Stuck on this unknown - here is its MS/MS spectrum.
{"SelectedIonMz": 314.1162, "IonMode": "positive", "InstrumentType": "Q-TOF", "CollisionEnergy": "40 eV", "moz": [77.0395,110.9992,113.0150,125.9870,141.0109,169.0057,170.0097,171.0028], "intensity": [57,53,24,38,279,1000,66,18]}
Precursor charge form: [M+H]+
Which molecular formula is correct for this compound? C15H20ClNO4
In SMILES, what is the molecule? COc1cc(C(=O)NCC2(CO)CCOCC2)ccc1Cl
Any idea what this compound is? 4-chloro-N-{[4-(hydroxymethyl)oxan-4-yl]methyl}-3-methoxybenzamide
